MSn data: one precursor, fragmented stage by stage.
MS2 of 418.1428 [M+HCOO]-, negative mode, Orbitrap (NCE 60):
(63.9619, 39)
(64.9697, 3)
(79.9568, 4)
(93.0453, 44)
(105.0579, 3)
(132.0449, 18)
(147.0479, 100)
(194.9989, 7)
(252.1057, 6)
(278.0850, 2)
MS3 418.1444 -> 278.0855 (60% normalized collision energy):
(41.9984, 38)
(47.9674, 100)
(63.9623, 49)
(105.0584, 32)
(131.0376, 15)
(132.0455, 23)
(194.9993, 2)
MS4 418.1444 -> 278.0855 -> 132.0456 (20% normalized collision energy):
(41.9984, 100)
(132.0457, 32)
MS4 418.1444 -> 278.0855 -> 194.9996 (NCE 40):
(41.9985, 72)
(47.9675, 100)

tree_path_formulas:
C20H24N3O5S- -(C6H8N2O2)-> C14H16NO3S- -(C6H10O2S)-> C8H6NO-
C20H24N3O5S- -(C6H8N2O2)-> C14H16NO3S- -(C6H11)-> C8H5NO3S-
- Molecular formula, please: C19H23N3O3S
- Compound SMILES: O=C(Nc1cccnc1)Nc1cccc(CS(=O)(=O)C2CCCCC2)c1
